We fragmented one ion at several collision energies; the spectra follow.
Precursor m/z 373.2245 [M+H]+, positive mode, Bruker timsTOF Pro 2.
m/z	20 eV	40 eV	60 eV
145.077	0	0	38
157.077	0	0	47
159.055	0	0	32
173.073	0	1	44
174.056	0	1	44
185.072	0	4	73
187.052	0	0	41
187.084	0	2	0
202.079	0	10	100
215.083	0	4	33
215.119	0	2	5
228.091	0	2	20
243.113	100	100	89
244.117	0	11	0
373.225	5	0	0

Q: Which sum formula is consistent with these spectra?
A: C20H28N4O3
Q: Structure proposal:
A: CN1CCOC(CNCc2cn(C)nc2-c2ccc3c(c2)OCCCO3)C1
